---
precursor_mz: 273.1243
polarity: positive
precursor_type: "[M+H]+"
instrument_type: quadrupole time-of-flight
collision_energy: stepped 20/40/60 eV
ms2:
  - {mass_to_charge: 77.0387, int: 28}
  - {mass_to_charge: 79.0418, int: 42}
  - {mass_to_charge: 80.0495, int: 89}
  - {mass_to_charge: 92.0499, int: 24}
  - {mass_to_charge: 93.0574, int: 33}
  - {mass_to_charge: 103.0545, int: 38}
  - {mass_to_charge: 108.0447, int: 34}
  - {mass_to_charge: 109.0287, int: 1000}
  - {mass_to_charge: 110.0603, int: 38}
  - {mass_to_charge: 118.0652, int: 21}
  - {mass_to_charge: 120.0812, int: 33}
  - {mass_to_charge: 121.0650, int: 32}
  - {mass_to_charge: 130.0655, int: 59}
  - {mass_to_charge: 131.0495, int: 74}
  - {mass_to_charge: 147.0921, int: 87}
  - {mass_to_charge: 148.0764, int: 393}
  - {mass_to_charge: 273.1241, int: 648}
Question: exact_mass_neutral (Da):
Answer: 272.1161
Question: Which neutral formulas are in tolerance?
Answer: C15H16N2O3 (+3.4 ppm), C12H20ClF3O (+5.7 ppm), C10H22FO5P (-6.9 ppm); 28 CHNOPSFCl formulas within 10 ppm
Question: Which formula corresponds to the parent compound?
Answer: C15H16N2O3
Question: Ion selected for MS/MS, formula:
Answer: C15H17N2O3+
Question: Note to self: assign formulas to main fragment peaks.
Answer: 148.0764 C9H10NO+, 109.0287 C6H5O2+, 80.0495 C5H6N+
Question: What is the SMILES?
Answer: c1coc(C)c1C(=O)NC1CCOC1c1cccnc1
